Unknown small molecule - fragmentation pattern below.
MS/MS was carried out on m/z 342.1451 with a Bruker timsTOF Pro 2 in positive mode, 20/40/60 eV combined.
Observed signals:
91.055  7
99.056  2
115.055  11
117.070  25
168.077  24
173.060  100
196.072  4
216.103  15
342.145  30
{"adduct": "[M+H]+", "formula": "C18H19N3O4", "smiles": "Cc1nnc(C2CN(C(=O)c3cc4cc(C)c(C)cc4o3)CCO2)o1"}
